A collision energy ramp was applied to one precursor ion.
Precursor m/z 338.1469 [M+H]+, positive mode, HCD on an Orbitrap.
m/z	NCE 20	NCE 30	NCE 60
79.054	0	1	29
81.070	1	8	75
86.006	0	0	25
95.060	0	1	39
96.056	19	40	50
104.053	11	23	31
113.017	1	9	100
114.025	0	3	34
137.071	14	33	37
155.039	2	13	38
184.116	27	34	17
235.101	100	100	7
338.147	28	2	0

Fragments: 235.101 C11H15N4S+, 184.116 C10H18NS+, 155.039 C5H7N4S+, 104.053 C4H10NS+, 86.006 C3H4NS+, 81.070 C6H9+, 79.054 C6H7+
Formula: C15H23N5S2
Smiles: Cc1cn2nc(NCC3(N4CCSCC4)CCCC3)sc2n1
